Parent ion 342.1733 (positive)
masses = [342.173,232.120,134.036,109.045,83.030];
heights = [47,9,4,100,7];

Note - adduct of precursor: [M+H]+. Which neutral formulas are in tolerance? C10H27N7O2S2 (-2.2 ppm), C18H20FN5O (+2.4 ppm), C17H25ClFN3O (-2.9 ppm); 37 CHNOPSFCl formulas within 10 ppm. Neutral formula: C18H20FN5O. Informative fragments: 109.045 = fluorobenzyl. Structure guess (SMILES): Cn1ncc(C(=O)N2CCCN(Cc3ccc(F)cc3)CC2)c1C#N. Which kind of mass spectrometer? Bruker timsTOF Pro 2. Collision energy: stepped 20/40/60 eV. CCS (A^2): 178.2.
